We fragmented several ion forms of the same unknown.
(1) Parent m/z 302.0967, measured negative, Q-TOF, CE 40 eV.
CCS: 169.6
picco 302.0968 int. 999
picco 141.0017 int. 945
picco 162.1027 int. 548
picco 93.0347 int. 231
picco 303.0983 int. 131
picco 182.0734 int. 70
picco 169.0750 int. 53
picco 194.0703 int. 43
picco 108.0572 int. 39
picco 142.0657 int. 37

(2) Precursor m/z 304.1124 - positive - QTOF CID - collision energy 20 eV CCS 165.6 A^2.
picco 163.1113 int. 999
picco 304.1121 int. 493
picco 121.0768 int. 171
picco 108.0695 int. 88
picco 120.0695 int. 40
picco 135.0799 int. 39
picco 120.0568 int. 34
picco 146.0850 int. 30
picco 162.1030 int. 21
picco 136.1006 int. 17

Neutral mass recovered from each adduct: 303.1040 from 302.0967 as [M-H]-; 303.1051 from 304.1124 as [M+H]+.
formula: C15H17N3O2S
fragments: from the [M-H]- precursor, 162.1027 C9H12N3-; 141.0017 C6H5O2S-; 108.0572 C5H6N3-
smiles: O=S(=O)(Nc1cccnc1N1CCCC1)c1ccccc1
name: N-[2-(pyrrolidin-1-yl)pyridin-3-yl]benzenesulfonamide
